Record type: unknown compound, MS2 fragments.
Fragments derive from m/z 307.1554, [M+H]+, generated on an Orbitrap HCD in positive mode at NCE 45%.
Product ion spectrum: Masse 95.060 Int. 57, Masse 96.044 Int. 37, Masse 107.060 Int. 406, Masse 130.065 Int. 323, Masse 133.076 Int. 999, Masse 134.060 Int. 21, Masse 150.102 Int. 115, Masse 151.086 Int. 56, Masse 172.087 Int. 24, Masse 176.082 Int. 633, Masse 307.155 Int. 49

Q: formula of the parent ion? C18H19N4O+. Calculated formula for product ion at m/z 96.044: C5H6NO+. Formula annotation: C18H18N4O. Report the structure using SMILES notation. O=C(Cc1c[nH]c2ccccc12)NC1CN(c2ccccn2)C1.
